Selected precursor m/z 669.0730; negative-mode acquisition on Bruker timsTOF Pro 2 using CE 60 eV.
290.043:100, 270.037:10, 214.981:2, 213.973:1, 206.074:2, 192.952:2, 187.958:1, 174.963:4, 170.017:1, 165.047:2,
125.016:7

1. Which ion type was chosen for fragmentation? [2M-H]-
2. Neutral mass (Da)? 335.0394
3. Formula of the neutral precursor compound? C13H15ClFNO4S
4. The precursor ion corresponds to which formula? C26H29Cl2F2N2O8S2-
5. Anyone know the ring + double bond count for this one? 6
6. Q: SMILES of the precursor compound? CC1CCC(C(=O)O)CN1S(=O)(=O)c1cccc(Cl)c1F
